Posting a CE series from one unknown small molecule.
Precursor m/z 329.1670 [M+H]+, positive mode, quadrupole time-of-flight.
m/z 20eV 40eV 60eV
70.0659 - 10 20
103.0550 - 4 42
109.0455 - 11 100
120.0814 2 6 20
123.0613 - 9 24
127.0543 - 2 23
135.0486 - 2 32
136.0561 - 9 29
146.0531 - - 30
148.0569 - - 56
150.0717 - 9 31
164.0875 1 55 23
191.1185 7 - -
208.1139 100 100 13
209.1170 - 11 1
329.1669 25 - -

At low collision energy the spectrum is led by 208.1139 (C12H15FNO+); at high energy, 109.0455 (C7H6F+) takes over.
Q: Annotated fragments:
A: 208.1139 C12H15FNO+; 164.0875 C10H11FN+; 150.0717 C9H9FN+; 148.0569 C9H7FN+; 146.0531 C10H7F+; 136.0561 C8H7FN+; 135.0486 C8H6FN+; 127.0543 C10H7+
Q: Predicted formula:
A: C19H21FN2O2
Q: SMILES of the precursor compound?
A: CC(C(=O)Nc1ccccc1)N1CCOC(c2cccc(F)c2)C1
Q: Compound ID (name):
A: 2-[2-(3-fluorophenyl)morpholin-4-yl]-N-phenylpropanamide
